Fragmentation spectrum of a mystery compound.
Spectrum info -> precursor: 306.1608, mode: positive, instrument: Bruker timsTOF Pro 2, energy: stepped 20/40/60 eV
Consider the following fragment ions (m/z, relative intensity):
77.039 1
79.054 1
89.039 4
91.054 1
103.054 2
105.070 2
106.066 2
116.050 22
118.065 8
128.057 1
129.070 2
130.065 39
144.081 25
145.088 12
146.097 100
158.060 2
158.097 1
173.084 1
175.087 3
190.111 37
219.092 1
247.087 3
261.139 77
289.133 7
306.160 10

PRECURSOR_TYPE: [M+H]+
Computed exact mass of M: 305.1528
Composition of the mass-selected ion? C19H20N3O+
Product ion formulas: 261.139 C18H17N2+; 146.097 C10H12N+; 130.065 C9H8N+
Ion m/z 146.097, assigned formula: C10H12N+
What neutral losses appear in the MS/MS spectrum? CH3NO (formamide (or NH3 + CO)) to 261.139
Molecular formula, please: C19H19N3O
What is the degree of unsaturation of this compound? 12
Which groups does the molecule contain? amide, aniline nitrogen, nitrile, benzene ring
Propose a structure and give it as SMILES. C1C(C(N)=O)c2ccccc2N(Cc2cccc(C#N)c2)C1C
